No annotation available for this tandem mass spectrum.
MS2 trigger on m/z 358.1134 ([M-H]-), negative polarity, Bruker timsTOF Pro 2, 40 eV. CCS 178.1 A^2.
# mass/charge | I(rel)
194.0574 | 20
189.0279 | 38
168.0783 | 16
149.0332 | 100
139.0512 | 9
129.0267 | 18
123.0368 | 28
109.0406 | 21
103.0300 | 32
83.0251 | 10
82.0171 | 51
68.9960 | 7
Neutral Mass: 359.1205
Precursor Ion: C14H15F3N5O3-
Fragments: 189.0279 C7H4F3N2O-; 149.0332 C5H4F3N2-; 123.0368 C6H4FN2-; 109.0406 C5H5N2O-; 103.0300 C6H3N2-
Formula: C14H16F3N5O3
Rdbe: 8
Groups: amide; pyrazole; trifluoromethyl
Smiles: Cc1cn(CC(=O)NC2COCC2Oc2cn[nH]c2)nc1C(F)(F)F
